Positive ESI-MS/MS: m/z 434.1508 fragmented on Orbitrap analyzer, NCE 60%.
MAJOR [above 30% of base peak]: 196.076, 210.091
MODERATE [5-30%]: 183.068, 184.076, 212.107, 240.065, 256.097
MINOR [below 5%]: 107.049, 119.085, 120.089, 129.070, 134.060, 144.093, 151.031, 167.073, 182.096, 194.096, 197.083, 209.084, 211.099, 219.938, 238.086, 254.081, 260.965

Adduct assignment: [M+H]+
What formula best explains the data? C26H24ClNO3
2D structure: CC(Oc1ccc2ncc(C=CC(=O)O)c(C3CC3)c2c1)c1c(Cl)cccc1C1CC1
